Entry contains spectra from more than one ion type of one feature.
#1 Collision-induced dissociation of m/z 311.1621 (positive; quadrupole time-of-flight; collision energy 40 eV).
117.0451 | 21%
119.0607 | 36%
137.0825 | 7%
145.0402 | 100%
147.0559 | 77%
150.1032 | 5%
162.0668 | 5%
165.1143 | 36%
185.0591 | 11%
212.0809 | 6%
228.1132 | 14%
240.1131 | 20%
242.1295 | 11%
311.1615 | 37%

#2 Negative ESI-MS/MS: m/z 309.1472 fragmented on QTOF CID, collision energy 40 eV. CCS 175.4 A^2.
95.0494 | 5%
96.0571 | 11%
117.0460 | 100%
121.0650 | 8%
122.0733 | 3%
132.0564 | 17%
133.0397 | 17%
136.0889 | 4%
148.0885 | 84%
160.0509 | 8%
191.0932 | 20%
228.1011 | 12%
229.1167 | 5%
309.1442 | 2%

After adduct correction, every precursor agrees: 310.1548 from 311.1621 as [M+H]+, 310.1545 from 309.1472 as [M-H]-.
{"formula": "C16H18N6O", "fragments": "from the [M-H]- precursor, 191.0932 C9H11N4O-, 148.0885 C8H10N3-, 132.0564 C7H6N3-, 117.0460 C7H5N2-, 96.0571 C4H6N3-", "smiles": "Cc1nc(C2CCCCN2C(=O)c2ccc3nccn3c2)n[nH]1"}
